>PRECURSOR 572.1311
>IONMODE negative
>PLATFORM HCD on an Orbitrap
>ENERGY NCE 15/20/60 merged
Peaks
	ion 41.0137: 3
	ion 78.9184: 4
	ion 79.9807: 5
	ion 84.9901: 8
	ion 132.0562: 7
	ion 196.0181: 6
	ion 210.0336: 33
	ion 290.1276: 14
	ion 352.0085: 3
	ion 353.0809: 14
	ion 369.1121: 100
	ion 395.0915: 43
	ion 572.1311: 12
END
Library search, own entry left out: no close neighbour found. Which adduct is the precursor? [M-H]-. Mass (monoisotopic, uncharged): 573.1406. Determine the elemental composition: C25H22F3N7O4S. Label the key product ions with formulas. 132.0562 C7H6N3-, 84.9901 CF3O-, 79.9807 H2NO2S-. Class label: Organonitrogen compounds / Amines. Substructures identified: aniline nitrogen, sulfonamide, urea, benzene ring, pyrimidine, trifluoromethyl. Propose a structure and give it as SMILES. CN(c1ccc(NC(=O)Nc2ccc(OC(F)(F)F)cc2)cc1)c1ccnc(Nc2cccc(S(N)(=O)=O)c2)n1.
